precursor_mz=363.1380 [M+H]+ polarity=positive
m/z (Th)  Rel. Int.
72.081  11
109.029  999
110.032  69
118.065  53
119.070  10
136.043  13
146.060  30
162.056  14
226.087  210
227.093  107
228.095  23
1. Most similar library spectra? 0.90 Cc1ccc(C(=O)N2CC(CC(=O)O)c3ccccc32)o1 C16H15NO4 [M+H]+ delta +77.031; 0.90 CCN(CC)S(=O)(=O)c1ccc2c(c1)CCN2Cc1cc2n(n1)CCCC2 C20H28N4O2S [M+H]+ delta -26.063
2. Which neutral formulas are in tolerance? C18H22N2O4S (+1.9 ppm), C12H22ClF3N4O3 (-7.0 ppm), C12H27ClN2O6S (+8.0 ppm), C14H18N8O2S (+9.3 ppm); 105 CHNOPSFCl formulas within 10 ppm
3. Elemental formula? C18H22N2O4S
4. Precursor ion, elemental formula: C18H23N2O4S+
5. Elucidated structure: C(C)N(CC)S(=O)(=O)c1ccc2c(c1)CCN2C(=O)c1ccc(C)o1
6. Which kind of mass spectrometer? Bruker timsTOF Pro 2
7. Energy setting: 40 eV
8. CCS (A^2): 190.0
